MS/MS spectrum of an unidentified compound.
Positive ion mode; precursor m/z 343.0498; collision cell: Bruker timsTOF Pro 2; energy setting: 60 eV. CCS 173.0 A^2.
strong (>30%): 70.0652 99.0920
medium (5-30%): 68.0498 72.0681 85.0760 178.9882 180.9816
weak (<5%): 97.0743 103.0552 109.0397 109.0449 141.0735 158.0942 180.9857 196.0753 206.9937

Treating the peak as [M+H]+ leaves a neutral of 343.0498 - 1.0073 = 342.0425 Da.
Formula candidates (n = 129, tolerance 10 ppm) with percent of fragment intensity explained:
C8H16ClN6O3PS -1.6 ppm, 100%
C9H16Cl2N6O2S -2.1 ppm, 99%
C12H14ClF3N2O2S +2.5 ppm, 97%
Coverage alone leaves C12H14ClF3N2O2S and C8H16ClN6O3PS tied. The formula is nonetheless C12H14ClF3N2O2S (+2.5 ppm, RDBE 5).
Sub-formulas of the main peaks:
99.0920 C5H11N2+, loss of C7H4ClF3O2S
85.0760 C4H9N2+, loss of C8H6ClF3O2S
72.0681 C3H8N2+, loss of C9H7ClF3O2S
70.0652 C4H8N+, loss of C8H7ClF3NO2S; pyrrolinium (proline/pyrrolidine immonium)
68.0498 C4H6N+, loss of C8H9ClF3NO2S
Identified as CN(C1CCNC1)S(=O)(=O)c1ccc(Cl)c(C(F)(F)F)c1 (molecular formula C12H14ClF3N2O2S).
